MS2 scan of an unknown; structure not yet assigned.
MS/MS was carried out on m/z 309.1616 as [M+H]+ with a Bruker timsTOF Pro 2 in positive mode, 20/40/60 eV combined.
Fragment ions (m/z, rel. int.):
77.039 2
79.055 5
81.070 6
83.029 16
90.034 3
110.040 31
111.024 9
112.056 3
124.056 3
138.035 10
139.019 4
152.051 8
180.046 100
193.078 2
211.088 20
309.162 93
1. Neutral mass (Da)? 308.1536
2. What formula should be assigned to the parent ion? C16H22FN2O3+
3. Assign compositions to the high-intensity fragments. 211.088 C10H12FN2O2+, 180.046 C9H7FNO2+, 152.051 C8H7FNO+, 138.035 C7H5FNO+, 110.040 C6H5FN+
4. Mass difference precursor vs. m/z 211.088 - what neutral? C6H10O
5. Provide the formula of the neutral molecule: C16H21FN2O3
6. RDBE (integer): 7
7. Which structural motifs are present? amide; benzene ring; aryl fluoride
8. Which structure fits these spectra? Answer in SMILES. CC(=O)Nc1ccc(F)c(C(=O)N(C)CC2CCCCO2)c1
